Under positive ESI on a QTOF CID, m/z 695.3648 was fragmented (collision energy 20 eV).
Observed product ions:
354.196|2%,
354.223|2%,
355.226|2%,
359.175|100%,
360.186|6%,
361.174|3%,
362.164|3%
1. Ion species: [2M+Na]+
2. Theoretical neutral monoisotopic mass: 336.1871
3. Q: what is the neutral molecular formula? C18H28N2O2S
